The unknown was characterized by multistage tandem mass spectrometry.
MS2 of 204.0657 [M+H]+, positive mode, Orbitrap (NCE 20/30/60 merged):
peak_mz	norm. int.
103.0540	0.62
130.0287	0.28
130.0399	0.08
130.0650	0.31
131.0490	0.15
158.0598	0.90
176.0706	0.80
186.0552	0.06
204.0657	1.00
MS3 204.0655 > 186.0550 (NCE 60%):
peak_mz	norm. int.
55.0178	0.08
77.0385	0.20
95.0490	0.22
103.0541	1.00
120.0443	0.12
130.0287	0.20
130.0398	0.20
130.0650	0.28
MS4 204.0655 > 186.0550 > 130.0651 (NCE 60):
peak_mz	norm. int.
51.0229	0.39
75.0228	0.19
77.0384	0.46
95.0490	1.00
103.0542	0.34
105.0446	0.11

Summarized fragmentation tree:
C11H10NO3+ -(H2O)-> C11H8NO2+ -(C2O2)-> C9H8N+
Deduce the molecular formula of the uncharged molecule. C11H9NO3. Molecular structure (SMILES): Cc1c(C(=O)O)[nH]c(=O)c2ccccc12.
